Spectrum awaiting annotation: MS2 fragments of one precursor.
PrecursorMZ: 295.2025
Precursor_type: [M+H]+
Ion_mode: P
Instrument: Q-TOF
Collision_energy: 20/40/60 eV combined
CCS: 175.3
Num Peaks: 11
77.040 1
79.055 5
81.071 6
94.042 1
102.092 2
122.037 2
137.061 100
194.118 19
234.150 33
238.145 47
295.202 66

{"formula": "C16H26N2O3", "rdbe": "5", "smiles": "CCc1oc(C(=O)N2CC(C)N(CCO)C(C)C2)cc1C", "name": "2-[(2R,6S)-4-(5-ethyl-4-methylfuran-2-carbonyl)-2,6-dimethylpiperazin-1-yl]ethan-1-ol"}
